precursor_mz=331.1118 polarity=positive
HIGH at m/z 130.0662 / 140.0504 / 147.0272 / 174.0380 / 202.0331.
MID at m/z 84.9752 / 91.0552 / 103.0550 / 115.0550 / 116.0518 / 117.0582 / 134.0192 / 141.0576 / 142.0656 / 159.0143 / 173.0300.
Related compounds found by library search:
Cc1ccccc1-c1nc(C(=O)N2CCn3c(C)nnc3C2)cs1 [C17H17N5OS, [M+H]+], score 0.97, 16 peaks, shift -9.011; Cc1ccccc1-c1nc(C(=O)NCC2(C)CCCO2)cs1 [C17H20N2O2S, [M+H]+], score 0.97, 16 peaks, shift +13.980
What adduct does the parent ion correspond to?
[M+H]+
Determine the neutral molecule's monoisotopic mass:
330.1038
Which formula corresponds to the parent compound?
C17H18N2O3S
Which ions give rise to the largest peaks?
202.0331 C11H8NOS+, 174.0380 C10H8NS+, 173.0300 C10H7NS+
Key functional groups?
carboxylic acid; amide; benzene ring; thiazole
Any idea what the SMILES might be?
c1ccc(C)c(-c2nc(C(=O)NC3(C(=O)O)CCCC3)cs2)c1
Compound:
1-[2-(2-methylphenyl)-1,3-thiazole-4-amido]cyclopentane-1-carboxylic acid
Instrument:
Bruker timsTOF Pro 2
Energy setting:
60 eV
Collision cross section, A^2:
180.2
